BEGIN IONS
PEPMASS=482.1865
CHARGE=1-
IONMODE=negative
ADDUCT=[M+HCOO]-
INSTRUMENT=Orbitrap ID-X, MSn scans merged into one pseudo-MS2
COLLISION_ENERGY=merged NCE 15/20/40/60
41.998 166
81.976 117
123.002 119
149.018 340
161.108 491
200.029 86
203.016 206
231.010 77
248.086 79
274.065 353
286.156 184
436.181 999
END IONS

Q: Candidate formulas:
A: C23H27N5O2S (-0.6 ppm), C13H32ClN5O9 (-1.3 ppm), C20H28FN5O3S (-3.2 ppm); 76 CHNOPSFCl formulas within 5 ppm
Q: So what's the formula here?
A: C23H27N5O2S
Q: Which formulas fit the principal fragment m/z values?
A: 436.181 C23H26N5O2S-, 286.156 C16H20N3O2-, 274.065 C13H12N3O2S-, 203.016 C9H5N3OS-, 200.029 C10H6N3S-, 161.108 C10H13N2-, 149.018 C7H5N2S-, 41.998 CNO-
Q: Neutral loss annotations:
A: CH2O2 (formic acid from the adduct) to 436.181
Q: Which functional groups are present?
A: amide; aniline nitrogen; benzene ring; pyridine; pyrrolidine
Q: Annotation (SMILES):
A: CCCC(NC(=O)c1cnc2snc(C)c2c1)C(=O)Nc1cccc(N2CCCC2)c1
Q: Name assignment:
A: 2-({3-methyl-[1,2]thiazolo[5,4-b]pyridin-5-yl}formamido)-N-[3-(pyrrolidin-1-yl)phenyl]pentanamide
